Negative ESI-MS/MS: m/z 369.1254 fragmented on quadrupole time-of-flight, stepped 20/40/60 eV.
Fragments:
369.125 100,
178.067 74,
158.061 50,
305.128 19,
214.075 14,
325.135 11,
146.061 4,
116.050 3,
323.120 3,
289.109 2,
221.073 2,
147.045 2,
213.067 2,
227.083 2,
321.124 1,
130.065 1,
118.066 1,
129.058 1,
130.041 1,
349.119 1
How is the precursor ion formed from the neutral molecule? [M-H]-. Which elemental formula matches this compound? C20H19FN2O4. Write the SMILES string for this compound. O=C(NC(Cc1ccccc1)C(=O)O)c1cc(N2CCCC2=O)ccc1F.
